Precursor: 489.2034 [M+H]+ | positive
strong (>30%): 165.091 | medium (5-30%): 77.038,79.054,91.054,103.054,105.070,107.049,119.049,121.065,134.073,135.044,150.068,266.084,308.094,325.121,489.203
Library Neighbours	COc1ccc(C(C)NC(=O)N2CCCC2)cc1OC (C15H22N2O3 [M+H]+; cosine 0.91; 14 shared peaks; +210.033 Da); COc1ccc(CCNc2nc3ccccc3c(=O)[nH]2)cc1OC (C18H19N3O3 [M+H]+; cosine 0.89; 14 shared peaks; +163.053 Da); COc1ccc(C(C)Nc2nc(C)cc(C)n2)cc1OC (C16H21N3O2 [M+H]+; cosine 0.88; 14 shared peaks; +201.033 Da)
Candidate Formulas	C29H24N6O2 (+0.1 ppm), C19H34ClF5O6 (-0.6 ppm), C21H42ClO4PS2 (+2.2 ppm), C26H25FN6O3 (-2.2 ppm), C20H39Cl2FN4S2 (-3.3 ppm); 151 CHNOPSFCl formulas within 5 ppm
Formula	C26H25FN6O3
Fragments	325.121 C16H14FN6O+, 165.091 C10H13O2+, 135.044 C8H7O2+, 91.054 C7H7+, 79.054 C6H7+
Groups	amide; methoxy; benzene ring; pyrazole; aryl fluoride
Smiles	COc1ccc(C(C)NC(=O)CCc2nnc3c4cc(-c5ccc(F)cc5)nn4ccn23)cc1OC
Instrument	Orbitrap ID-X, MSn scans merged into one pseudo-MS2
Collision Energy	merged NCE 15/20/30/40/60
